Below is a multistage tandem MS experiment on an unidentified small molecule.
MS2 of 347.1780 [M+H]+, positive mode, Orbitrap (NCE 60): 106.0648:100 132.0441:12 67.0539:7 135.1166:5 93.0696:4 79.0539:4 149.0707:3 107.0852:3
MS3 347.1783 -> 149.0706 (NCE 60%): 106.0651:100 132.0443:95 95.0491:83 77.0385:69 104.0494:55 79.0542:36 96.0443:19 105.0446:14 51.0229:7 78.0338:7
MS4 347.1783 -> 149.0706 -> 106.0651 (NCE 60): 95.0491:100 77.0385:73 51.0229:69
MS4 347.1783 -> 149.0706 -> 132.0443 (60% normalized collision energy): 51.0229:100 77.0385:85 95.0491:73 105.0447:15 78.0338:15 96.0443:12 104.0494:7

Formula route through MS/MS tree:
C19H27N2O2S+ -(C11H18OS)-> C8H9N2O+ -(CHNO)-> C7H8N+
C19H27N2O2S+ -(C11H18OS)-> C8H9N2O+ -(H3N)-> C8H6NO+
Candidate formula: C19H26N2O2S. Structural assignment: C[S+]([O-])Cc1ccccc1NC(=O)NC1CC2CC1C1CCCC21.
